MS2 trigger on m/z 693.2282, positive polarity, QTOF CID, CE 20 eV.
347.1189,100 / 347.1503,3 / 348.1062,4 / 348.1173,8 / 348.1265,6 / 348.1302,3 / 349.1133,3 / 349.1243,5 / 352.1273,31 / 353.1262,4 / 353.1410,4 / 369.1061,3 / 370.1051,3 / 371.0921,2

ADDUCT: [2M+H]+
FORMULA: C16H18N4O3S
